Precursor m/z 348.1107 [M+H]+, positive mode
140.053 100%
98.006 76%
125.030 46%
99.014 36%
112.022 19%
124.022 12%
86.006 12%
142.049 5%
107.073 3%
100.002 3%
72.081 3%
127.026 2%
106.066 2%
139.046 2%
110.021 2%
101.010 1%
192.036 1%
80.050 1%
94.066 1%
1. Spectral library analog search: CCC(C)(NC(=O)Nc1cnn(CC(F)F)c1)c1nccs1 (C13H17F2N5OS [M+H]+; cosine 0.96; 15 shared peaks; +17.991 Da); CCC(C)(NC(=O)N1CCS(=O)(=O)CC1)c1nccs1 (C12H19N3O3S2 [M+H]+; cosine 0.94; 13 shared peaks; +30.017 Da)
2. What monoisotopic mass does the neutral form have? 347.1028
3. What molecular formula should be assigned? C13H16F3N5OS
4. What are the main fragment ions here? 140.053 C7H10NS+; 124.022 C6H6NS+; 112.022 C5H6NS+
5. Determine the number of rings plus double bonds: 7
6. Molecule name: 1-[2-(1,3-thiazol-2-yl)butan-2-yl]-3-[1-(2,2,2-trifluoroethyl)-1H-pyrazol-4-yl]urea
7. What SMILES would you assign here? N(C(=O)Nc1cnn(CC(F)(F)F)c1)C(C)(CC)c1nccs1
8. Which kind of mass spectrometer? Bruker timsTOF Pro 2
9. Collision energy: 60 eV
10. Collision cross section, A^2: 172.0
